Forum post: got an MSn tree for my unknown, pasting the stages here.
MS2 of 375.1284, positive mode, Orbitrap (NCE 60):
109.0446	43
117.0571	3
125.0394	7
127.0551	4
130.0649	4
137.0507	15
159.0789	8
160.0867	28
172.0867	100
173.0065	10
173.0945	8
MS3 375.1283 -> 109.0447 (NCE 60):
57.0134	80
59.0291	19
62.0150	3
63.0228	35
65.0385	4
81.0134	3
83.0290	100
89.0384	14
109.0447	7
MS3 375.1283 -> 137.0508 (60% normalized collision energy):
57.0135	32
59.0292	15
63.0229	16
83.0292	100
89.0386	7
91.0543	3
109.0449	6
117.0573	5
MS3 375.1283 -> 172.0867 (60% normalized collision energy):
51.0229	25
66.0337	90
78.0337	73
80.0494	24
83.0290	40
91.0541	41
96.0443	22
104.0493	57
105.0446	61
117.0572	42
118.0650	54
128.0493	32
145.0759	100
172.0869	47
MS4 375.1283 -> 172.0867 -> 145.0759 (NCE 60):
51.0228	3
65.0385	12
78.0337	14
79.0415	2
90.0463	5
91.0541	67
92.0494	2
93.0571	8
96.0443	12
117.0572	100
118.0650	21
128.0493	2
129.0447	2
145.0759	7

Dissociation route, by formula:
C18H20FN4O2S+ -(C11H14N4O2S)-> C7H6F+
C18H20FN4O2S+ -(C8H10FNO2S)-> C10H10N3+ -(CHN)-> C9H9N2+
1. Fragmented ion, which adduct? [M+H]+
2. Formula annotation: C18H19FN4O2S
3. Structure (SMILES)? Cc1cc(F)ccc1S(=O)(=O)NCCn1nc(-c2cccnc2)cc1C
